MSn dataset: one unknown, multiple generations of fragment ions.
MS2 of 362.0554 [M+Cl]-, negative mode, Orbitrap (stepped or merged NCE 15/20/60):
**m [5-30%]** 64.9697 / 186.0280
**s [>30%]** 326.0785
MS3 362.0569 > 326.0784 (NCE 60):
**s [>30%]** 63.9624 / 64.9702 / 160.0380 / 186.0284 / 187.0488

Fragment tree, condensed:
C11H16ClF3N3O3S- -(ClH)-> C11H15F3N3O3S-
Formula	C11H16F3N3O3S
Smiles	N(CCOC)c1nc(C(F)(F)F)ccc1S(=O)(=O)NCC
